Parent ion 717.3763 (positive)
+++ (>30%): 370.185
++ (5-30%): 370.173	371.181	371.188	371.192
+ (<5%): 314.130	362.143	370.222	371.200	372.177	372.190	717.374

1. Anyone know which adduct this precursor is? [2M+Na]+
2. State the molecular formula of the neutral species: C15H24F3N5O
3. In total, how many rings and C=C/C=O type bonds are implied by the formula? 5
4. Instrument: Bruker timsTOF Pro 2
5. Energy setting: 20 eV
6. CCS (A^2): 258.8
